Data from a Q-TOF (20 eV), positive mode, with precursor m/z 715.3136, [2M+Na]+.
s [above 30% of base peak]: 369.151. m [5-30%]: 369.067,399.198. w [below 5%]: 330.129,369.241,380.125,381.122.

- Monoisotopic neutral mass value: 346.1617
- Write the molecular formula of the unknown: C15H21F3N4O2
